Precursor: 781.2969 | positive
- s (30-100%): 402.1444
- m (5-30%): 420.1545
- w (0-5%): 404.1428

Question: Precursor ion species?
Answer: [2M+Na]+
Question: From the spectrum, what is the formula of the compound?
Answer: C16H24F3N3O2S
Question: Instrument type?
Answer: Bruker timsTOF Pro 2
Question: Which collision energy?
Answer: 20/40/60 eV combined
Question: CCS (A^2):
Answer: 283.5
